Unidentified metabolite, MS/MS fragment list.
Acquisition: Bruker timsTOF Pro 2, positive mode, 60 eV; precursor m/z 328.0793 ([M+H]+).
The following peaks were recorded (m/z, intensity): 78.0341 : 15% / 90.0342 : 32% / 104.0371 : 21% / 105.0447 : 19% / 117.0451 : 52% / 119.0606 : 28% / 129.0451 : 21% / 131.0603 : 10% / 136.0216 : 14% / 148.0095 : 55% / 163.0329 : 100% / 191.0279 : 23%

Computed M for [M+H]+: 328.0793 - 1.0073 = 327.0720
Taking C13H17N3O3S2 from the 73 candidates at 10 ppm (+2.7 ppm error, RDBE 7).
Assigned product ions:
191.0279 C9H7N2OS+, loss of C4H11NO2S
163.0329 C8H7N2S+, loss of C5H11NO3S
148.0095 C7H4N2S+, loss of C6H14NO3S
119.0606 C7H7N2+, loss of C6H11NO3S2
117.0451 C7H5N2+, loss of C6H13NO3S2
Here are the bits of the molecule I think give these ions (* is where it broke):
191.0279 *C(=O)c1nc(SC)n2ccccc12
163.0329 *c1nc(SC)n2ccccc12
148.0095 *Sc1nc(*)c2ccccn12
119.0606 *c1nc(*)n2ccccc12
Confirmed: CCS(=O)(=O)CCNC(=O)c1nc(SC)n2ccccc12 (C13H17N3O3S2).
